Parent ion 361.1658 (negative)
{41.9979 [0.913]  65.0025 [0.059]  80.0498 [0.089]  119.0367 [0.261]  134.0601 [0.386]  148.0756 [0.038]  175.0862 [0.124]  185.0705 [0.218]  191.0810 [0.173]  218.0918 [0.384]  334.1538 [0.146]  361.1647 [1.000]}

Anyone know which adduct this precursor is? [M-H]-
What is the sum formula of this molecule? C21H22N4O2
What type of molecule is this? Indoles and derivatives / Indoles
What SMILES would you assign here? Cc1noc2nc(C(C)C)cc(C(=O)NCCc3c[nH]c4ccccc34)c12
Instrument: Orbitrap ID-X
Energy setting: NCE 20/30/60 merged
